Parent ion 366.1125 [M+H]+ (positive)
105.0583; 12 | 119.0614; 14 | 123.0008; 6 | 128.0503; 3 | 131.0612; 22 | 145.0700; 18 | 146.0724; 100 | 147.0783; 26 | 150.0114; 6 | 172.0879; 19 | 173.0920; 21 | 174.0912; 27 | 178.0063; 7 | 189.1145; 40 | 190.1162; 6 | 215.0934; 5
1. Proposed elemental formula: C19H16ClN5O
2. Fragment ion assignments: 215.0934 C11H11N4O+, 189.1145 C10H13N4+, 178.0063 C9H5ClNO+, 150.0114 C8H5ClN+, 131.0612 C8H7N2+, 128.0503 C9H6N+
3. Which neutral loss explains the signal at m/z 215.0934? C8H6ClN
4. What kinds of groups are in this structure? amide; benzene ring; indole; aryl chloride
5. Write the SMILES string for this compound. CC(NC(=O)c1cc2c(Cl)cccc2[nH]1)c1ccc(-n2cncn2)cc1
6. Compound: 4-chloro-N-{1-[4-(1H-1,2,4-triazol-1-yl)phenyl]ethyl}-1H-indole-2-carboxamide
7. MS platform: Bruker timsTOF Pro 2
8. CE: 60 eV
9. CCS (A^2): 205.4
